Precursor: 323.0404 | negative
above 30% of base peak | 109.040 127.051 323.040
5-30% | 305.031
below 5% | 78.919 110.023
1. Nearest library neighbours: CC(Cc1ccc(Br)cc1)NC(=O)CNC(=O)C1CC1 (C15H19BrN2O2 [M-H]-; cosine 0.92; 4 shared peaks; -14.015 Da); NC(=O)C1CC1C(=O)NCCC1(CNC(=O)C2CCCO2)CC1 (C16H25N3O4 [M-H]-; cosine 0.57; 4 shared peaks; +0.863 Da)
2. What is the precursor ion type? [M-H]-
3. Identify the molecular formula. C14H17BrN2O2
4. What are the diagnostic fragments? 78.919 = bromide
5. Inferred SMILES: CC(CNC(=O)C1CC1C(N)=O)c1ccc(Br)cc1
6. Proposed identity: rac-(1R,2S)-N1-[2-(4-bromophenyl)propyl]cyclopropane-1,2-dicarboxamide
7. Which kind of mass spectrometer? Bruker timsTOF Pro 2
8. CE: 20 eV
9. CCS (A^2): 172.8
